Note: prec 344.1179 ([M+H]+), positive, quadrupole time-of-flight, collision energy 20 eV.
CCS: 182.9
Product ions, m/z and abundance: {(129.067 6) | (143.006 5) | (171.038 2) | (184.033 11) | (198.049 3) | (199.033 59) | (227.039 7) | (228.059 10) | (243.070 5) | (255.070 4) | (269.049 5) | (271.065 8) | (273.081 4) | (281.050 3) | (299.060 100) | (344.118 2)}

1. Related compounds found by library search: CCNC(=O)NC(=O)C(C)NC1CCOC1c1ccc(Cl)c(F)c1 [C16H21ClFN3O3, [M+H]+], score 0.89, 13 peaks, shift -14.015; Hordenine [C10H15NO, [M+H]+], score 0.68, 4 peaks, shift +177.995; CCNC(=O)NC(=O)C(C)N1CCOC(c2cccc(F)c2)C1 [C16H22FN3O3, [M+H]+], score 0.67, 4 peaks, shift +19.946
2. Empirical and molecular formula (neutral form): C15H19ClFN3O3
3. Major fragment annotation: 299.060 C13H13ClFN2O3+; 271.065 C12H13ClFN2O2+; 243.070 C11H13ClFN2O+; 228.059 C11H12ClFNO+; 227.039 C10H9ClFN2O+; 199.033 C10H9ClFO+; 184.033 C9H8ClFN+; 129.067 C5H9N2O2+
4. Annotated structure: CCNC(=O)NC(=O)CNC1CCOC1c1ccc(Cl)c(F)c1
5. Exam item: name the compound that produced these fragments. 1-(2-{[2-(4-chloro-3-fluorophenyl)oxolan-3-yl]amino}acetyl)-3-ethylurea
